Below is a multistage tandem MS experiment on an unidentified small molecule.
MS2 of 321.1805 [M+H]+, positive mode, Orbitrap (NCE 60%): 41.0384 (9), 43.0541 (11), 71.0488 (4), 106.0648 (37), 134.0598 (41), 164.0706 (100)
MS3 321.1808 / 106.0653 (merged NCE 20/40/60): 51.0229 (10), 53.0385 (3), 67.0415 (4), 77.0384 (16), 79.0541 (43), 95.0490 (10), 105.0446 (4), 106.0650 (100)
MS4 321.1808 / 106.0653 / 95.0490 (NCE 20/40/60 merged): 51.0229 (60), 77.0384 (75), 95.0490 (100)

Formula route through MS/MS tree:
C17H25N2O4+, minus C10H17NO4 gives C7H8N+
Formula	C17H24N2O4
Smiles	CC(C)C(=O)NCC(c1ccc2c(c1)OCO2)N1CCOCC1
